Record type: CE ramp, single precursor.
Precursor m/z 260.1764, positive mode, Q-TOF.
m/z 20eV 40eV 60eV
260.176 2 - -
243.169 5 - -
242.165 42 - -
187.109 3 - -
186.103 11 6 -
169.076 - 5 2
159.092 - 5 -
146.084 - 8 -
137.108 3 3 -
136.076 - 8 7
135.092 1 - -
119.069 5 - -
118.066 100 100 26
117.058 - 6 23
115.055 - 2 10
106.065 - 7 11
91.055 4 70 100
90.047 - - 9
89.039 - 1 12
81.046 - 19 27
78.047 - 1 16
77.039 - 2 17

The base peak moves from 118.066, C8H8N+, at the lowest energy to 91.055, C7H7+, at the highest.
Question: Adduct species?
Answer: [M+H]+
Question: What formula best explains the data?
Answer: C15H21N3O
Question: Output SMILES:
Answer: C(O)c1cccc(NCc2cnn(CC(C)C)c2)c1
